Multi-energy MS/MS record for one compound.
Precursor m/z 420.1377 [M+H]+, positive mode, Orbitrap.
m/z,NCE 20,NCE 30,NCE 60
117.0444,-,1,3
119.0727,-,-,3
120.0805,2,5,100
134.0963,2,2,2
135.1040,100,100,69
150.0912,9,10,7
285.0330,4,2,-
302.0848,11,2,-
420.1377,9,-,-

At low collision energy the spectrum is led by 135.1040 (C9H13N+); at high energy, 120.0805 (C8H10N+) takes over.
Elemental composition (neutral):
C23H21N3O3S
So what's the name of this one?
N-(2-ETHYLPHENYL)-N-METHYL-2-(3-PHENYL-1,2,4-OXADIAZOL-5-YL)BENZENE-1-SULFONAMIDE
SMILES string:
CCc1ccccc1N(C)S(=O)(=O)c1ccccc1-c1nc(-c2ccccc2)no1
